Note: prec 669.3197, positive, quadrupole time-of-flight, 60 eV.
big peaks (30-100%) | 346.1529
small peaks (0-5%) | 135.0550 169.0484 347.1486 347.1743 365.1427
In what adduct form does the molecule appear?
[2M+Na]+
From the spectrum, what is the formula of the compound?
C16H22FN3O3
Resolved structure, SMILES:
COCC1(C(N)=O)CCCN1CC(=O)NCc1ccccc1F
